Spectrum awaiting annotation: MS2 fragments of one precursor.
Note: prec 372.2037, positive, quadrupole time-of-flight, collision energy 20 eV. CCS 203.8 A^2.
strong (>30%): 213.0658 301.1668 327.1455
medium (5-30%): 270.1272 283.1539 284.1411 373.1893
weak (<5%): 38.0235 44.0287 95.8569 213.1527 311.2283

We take [M+NH4]+, so the intact neutral weighs 372.2037 - 18.0338 = 354.1699 Da.
Tolerance 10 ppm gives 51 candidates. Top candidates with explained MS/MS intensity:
C14H25F3N4OS -0.7 ppm, 95%
C11H24ClFN8O2 +1.1 ppm, 95%
C19H22N4O3 +1.9 ppm, 95%
Candidate C19H22N4O3 preferred (+1.9 ppm, RDBE 11); candidates such as C14H25F3N4OS achieve the same coverage only with more heteroatom kinds.
Assigned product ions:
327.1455 C17H19N4O3+, loss of C2H7N
301.1668 C16H21N4O2+, loss of C3H5NO
284.1411 C16H18N3O2+, loss of C3H8N2O
283.1539 C16H19N4O+, loss of C3H7NO2
213.0658 C12H9N2O2+, loss of C7H17N3O
Bond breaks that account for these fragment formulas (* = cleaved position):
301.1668 *NC1(C(*)NC(=O)c2cc(=O)n(-c3ccc(C)cc3)[nH]2)CCC1
284.1411 *C(NC(=O)c1cc(=O)n(-c2ccc(C)cc2)[nH]1)C1(*)CCC1
The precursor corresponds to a C19H22N4O3 species with structure Cc1ccc(-n2[nH]c(C(=O)NC3CCC(=O)NC34CCC4)cc2=O)cc1.
